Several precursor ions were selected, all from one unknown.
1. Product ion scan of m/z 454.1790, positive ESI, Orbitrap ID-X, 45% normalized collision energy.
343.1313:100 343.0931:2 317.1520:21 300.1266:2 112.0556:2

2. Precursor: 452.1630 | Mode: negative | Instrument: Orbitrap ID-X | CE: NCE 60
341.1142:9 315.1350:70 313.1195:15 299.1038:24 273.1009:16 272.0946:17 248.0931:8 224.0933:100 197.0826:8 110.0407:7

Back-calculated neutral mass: 453.1717 from 454.1790 as [M+H]+; 453.1703 from 452.1630 as [M-H]-.
Elemental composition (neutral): C25H20FN7O. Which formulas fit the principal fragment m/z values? from the [M-H]- precursor, 341.1142 C19H13N6O-, 315.1350 C18H15N6-, 313.1195 C18H13N6-, 299.1038 C17H11N6-, 224.0933 C12H10N5-. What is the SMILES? Cn1cc(-c2ccc3c(Nc4cccc(NC(=O)Nc5cccc(F)c5)c4)ncnc3c2)cn1. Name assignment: SP-96.
